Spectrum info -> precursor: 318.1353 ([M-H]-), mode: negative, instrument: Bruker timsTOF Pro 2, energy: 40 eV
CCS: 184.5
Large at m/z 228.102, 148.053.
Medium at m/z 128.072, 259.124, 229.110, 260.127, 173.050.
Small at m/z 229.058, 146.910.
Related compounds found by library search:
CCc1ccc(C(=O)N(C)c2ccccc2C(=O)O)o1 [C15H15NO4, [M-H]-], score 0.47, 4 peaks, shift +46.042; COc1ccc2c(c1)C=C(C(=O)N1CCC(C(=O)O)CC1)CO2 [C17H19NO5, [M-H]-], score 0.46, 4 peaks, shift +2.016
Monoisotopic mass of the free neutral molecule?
319.1420
Formulas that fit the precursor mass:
C8H23F2N7S2 (+0.4 ppm), C17H21NO5 (+1.9 ppm), C15H23F2NO2S (+2.6 ppm), C12H22ClN5O3 (+4.6 ppm); 34 CHNOPSFCl formulas within 10 ppm
Which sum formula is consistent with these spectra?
C17H21NO5
Formula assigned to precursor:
C17H20NO5-
Assigned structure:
COc1ccc2c(c1)CC(C(=O)N1CCCC(C(=O)O)C1)CO2
